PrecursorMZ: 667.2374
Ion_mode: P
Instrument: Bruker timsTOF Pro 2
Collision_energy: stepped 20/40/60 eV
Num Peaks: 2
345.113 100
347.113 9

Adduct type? [2M+Na]+. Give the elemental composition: C17H22O4S.
